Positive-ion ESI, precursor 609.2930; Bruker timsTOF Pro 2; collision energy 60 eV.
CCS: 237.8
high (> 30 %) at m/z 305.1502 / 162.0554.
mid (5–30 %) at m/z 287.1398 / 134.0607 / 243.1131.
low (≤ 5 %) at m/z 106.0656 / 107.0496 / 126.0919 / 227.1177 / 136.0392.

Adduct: [2M+H]+
Neutral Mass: 304.1423
Formula: C16H20N2O4
Precursor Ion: C32H41N4O8+
Fragments: 305.1502 C16H21N2O4+, 287.1398 C16H19N2O3+, 243.1131 C14H15N2O2+, 162.0554 C9H8NO2+, 134.0607 C8H8NO+
Smiles: O=C(O)CC1CCN(C(=O)c2cc(C3CC3)[nH]c(=O)c2)CC1
